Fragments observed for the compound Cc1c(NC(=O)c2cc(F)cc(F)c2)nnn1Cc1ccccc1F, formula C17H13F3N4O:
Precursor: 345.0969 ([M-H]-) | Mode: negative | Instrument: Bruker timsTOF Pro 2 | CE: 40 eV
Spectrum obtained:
peak_list = [
    (113.021,100),
    (93.015,52),
    (130.066,13),
    (167.019,13),
    (194.042,12),
    (116.051,11),
    (73.008,8),
    (221.054,7),
    (193.021,4),
    (256.058,4),
    (95.030,3),
    (208.046,3)
]
